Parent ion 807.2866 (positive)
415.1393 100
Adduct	[2M+Na]+
Formula	C21H20N4O4
Precursor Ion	C42H40N8NaO8+
Instrument	Bruker timsTOF Pro 2
Collision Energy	60 eV
Ccs	266.7
